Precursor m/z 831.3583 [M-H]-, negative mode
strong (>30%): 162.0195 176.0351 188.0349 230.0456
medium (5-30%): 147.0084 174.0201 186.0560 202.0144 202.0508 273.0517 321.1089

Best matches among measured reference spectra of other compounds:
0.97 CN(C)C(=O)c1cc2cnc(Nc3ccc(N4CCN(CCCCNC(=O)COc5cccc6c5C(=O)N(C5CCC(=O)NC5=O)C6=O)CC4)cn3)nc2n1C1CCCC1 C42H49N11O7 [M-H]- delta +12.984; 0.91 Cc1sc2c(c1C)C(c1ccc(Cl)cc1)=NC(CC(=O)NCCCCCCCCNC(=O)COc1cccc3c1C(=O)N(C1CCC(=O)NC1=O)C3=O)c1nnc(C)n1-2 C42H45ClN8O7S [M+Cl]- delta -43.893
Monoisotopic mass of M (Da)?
832.3657
From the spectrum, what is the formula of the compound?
C43H48N10O8
Resolved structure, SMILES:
CC(=O)c1c(C)c2cnc(Nc3ccc(N4CCN(CCCCNC(=O)COc5cccc6c5C(=O)N(C5CCC(=O)NC5=O)C6=O)CC4)cn3)nc2n(C2CCCC2)c1=O
State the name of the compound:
BSJ-03-204
MS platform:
Orbitrap ID-X
CE:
NCE 60
